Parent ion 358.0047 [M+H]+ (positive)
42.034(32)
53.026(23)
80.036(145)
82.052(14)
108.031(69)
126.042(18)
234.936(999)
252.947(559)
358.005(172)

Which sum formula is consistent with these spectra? C12H12IN3O2
Calculated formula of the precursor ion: C12H13IN3O2+
What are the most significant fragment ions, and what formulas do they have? 234.936 C5H4IN2O+; 108.031 C5H4N2O+; 80.036 C4H4N2+
Neutral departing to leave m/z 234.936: C7H9NO
Report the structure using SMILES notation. COc1cccc(NC(=O)c2nn(C)cc2I)c1
Instrument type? Orbitrap ID-X
Collision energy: stepped or merged NCE 20/30/60
